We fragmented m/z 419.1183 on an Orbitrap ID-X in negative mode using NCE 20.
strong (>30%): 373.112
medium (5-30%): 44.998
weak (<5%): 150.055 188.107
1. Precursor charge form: [M+HCOO]-
2. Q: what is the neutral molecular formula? C20H20ClFN2O2
3. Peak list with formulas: 373.112 C20H19ClFN2O2-
4. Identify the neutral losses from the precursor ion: CH2O2 (formic acid from the adduct) to 373.112
5. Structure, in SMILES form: C(C)(=O)Nc1ccc(C2(C(=O)NCc3ccc(F)c(Cl)c3)CCC2)cc1
6. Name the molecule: N-[(3-CHLORO-4-FLUOROPHENYL)METHYL]-1-(4-ACETAMIDOPHENYL)CYCLOBUTANE-1-CARBOXAMIDE
